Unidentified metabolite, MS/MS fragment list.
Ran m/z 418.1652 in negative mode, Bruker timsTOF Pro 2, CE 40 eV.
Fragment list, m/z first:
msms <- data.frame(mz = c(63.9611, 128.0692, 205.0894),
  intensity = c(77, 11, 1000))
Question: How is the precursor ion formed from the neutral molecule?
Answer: [M+HCOO]-
Question: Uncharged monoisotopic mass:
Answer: 373.1671
Question: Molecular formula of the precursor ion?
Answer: C17H28N3O7S-
Question: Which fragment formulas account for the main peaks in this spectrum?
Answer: 205.0894 C9H17O3S-, 63.9611 O2S-
Question: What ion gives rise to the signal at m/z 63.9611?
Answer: O2S-
Question: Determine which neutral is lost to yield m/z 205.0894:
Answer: C8H11N3O4
Question: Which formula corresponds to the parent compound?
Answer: C16H27N3O5S
Question: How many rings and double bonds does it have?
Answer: 5
Question: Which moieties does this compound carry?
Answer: alcohol, sulfonamide, pyrrolidine
Question: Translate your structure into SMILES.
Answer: C(OC1CCCC1)C(C)CS(=O)(=O)N1CC(O)CC1c1nc(C)no1
Question: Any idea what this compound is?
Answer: (3S,5R)-1-[3-(cyclopentyloxy)-2-methylpropanesulfonyl]-5-(3-methyl-1,2,4-oxadiazol-5-yl)pyrrolidin-3-ol
